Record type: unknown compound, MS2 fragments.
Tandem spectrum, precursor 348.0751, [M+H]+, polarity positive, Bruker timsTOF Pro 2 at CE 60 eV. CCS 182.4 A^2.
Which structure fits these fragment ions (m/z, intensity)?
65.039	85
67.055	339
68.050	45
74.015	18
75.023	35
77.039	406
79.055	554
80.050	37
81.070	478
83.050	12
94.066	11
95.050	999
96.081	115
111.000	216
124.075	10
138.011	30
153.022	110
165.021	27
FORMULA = C16H14ClN3O4
SMILES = O=C1OC2(CCCC2)C(=O)N1Cc1nc(-c2ccc(Cl)cc2)no1
